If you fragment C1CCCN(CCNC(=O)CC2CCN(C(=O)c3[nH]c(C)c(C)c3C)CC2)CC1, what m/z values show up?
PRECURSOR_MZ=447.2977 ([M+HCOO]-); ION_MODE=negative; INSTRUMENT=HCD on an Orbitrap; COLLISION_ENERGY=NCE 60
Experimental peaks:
MAJOR (above 30% of base peak): 44.9977
MODERATE (5-30%): 151.0868 / 266.2227 [C15H28N3O-]
MINOR (below 5%): 41.9980 [CNO-] / 108.0812
